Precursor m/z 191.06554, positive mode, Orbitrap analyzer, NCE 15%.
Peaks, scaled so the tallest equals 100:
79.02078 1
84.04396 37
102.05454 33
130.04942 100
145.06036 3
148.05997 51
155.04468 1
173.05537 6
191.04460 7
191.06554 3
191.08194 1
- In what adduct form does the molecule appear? [M+H]+
- Write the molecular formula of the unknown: C6H10N2O5
- Structural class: Amino acids, peptides, and analogues
- Structural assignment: NC(=O)NC(CCC(=O)O)C(=O)O
- Which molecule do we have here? Carglumic acid
